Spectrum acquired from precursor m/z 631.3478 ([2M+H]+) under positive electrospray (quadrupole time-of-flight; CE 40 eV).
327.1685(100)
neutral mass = 315.1695
formula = C16H21N5O2
